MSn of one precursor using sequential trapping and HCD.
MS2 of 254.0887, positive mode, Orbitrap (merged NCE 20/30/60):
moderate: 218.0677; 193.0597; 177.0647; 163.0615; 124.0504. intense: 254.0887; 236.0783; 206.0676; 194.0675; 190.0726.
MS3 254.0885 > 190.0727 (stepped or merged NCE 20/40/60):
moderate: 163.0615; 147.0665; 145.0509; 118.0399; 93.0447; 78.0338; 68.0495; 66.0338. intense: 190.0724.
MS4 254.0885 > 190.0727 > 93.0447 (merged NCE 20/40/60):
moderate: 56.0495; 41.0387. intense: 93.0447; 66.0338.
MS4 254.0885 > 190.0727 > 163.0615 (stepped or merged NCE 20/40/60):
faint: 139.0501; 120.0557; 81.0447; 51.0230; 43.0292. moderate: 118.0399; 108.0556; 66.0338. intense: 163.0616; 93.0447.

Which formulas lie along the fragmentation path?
C9H12N5O4+ -(CH4O3)-> C8H8N5O+ -(CHN)-> C7H7N4O+
1. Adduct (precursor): [M+H]+
2. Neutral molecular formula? C9H11N5O4
3. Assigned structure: Nc1nc(=O)c2nc(C(O)C(O)CO)cnc2[nH]1
4. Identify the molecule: neopterin
